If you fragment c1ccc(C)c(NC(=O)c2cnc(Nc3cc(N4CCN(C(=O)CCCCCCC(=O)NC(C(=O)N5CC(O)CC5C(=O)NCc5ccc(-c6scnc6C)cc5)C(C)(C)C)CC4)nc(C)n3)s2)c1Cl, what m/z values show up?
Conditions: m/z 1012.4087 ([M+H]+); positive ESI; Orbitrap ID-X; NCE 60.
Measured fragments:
68.0492 13
86.0597 18
86.0961 18
128.0618 10
188.0531 100
205.0795 11
275.1087 31
444.1393 20
